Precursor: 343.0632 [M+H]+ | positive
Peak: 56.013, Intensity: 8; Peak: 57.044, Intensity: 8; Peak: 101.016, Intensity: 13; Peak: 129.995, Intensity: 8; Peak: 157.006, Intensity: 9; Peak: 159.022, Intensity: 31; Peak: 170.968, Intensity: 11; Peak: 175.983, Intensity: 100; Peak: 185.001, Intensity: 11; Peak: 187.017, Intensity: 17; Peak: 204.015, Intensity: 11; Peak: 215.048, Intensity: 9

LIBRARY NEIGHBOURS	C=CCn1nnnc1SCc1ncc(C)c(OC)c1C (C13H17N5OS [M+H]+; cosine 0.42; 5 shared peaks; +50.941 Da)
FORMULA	C11H14N6O3S2
FRAGMENTS	215.048 C8H11N2O3S+, 187.017 C6H7N2O3S+, 185.001 C6H5N2O3S+, 159.022 C5H7N2O2S+, 157.006 C5H5N2O2S+, 56.013 C2H2NO+
SMILES	CCOC(=O)c1sc(NC(=O)CSc2nnnn2C)nc1C
NAME	Ethyl 4-methyl-2-[[2-(1-methyltetrazol-5-yl)sulfanylacetyl]amino]-1,3-thiazole-5-carboxylate
INSTRUMENT	Orbitrap ID-X
COLLISION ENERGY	NCE 60
